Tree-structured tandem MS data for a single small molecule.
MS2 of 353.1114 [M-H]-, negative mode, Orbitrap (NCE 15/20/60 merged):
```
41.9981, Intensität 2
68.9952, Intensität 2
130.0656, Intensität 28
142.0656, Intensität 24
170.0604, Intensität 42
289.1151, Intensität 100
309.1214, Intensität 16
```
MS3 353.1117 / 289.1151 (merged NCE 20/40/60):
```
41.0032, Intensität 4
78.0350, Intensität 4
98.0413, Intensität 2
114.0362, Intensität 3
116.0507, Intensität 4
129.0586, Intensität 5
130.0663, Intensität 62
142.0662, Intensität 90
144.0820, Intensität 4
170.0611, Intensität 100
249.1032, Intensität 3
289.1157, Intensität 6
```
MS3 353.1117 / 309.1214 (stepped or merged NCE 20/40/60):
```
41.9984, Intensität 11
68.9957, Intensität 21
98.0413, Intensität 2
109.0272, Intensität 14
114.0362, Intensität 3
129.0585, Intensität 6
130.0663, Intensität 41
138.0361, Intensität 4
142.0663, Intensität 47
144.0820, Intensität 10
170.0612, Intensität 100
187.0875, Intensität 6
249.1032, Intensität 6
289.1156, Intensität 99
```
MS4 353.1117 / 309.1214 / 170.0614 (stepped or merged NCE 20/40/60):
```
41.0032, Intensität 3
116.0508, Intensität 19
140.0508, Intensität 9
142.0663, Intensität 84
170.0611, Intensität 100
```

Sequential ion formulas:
C17H16F3N2O3-, minus CHFO2 gives C16H15F2N2O-
C17H16F3N2O3-, minus CO2 gives C16H16F3N2O-, minus C5H8F3N gives C11H8NO-
{"formula": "C17H17F3N2O3", "name": "1-[2-(2-methyl-1H-indol-1-yl)acetyl]-3-(trifluoromethyl)pyrrolidine-3-carboxylic acid", "smiles": "Cc1cc2ccccc2n1CC(=O)N1CCC(C(=O)O)(C(F)(F)F)C1"}
